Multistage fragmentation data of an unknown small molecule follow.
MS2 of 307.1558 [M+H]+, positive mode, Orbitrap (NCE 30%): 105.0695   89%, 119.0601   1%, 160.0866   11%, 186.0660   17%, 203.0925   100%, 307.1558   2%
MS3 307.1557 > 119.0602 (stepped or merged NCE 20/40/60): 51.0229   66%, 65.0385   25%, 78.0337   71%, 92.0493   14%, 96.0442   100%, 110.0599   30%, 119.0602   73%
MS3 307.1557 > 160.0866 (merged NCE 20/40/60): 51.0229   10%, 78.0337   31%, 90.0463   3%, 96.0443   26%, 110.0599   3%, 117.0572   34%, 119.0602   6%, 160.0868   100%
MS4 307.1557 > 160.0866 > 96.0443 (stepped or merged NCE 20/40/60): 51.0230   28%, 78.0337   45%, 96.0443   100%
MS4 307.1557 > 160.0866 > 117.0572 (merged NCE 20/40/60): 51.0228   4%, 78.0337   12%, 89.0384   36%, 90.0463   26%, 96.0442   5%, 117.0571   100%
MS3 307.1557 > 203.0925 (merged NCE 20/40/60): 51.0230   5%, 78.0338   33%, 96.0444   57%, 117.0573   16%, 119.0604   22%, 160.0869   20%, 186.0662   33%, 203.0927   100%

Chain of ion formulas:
C18H19N4O+ -(C9H9NO)-> C9H10N3+ -(CH3N2)-> C8H7N+
C18H19N4O+ -(C8H8)-> C10H11N4O+
1. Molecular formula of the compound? C18H18N4O
2. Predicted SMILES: Cc1c(C(=O)NC(C)c2ccccc2)cnn1-c1ccccn1
3. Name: 5-methyl-N-(1-phenylethyl)-1-(2-pyridinyl)-1H-pyrazole-4-carboxamide
